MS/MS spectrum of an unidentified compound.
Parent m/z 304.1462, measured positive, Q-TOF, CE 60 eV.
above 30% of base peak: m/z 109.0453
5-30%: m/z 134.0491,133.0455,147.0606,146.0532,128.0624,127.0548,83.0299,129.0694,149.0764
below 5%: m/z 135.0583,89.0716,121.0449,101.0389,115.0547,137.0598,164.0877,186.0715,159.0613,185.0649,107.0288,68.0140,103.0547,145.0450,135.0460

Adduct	[M+H]+
Neutral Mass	303.1383
Precursor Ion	C16H19FN3O2+
Fragments	147.0606 C10H8F+; 146.0532 C10H7F+; 133.0455 C9H6F+; 129.0694 C10H9+; 109.0453 C7H6F+
Diagnostic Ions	109.0453 = fluorobenzyl
Formula	C16H18FN3O2
Rdbe	9
Groups	phenol, methoxy, aniline nitrogen, benzene ring, pyrrolidine, pyrimidine, aryl fluoride
Smiles	COCc1nc(O)cc(N2CCCC2c2ccc(F)cc2)n1
Name	6-[2-(4-fluorophenyl)pyrrolidin-1-yl]-2-(methoxymethyl)pyrimidin-4-ol
